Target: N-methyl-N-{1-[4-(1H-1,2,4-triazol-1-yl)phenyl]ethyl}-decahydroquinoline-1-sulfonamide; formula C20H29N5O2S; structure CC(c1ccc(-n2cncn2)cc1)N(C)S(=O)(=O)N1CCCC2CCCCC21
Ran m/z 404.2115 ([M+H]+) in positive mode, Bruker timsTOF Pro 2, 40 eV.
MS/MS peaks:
strong (>30%): 172.088 [C10H10N3+] 174.103 [C10H12N3+] 187.099 [C10H11N4+] 404.212 [C20H30N5O2S+]
medium (5-30%): 81.070 [C6H9+] 96.081 [C6H10N+] 123.117 [C9H15+] 138.128 [C9H16N+] 139.135 [C9H17N+] 140.143 [C9H18N+] 145.076 201.114 [C11H13N4+]
weak (<5%): 67.054 [C5H7+] 118.066 123.023 203.128 [C11H15N4+]
CCS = 209.0
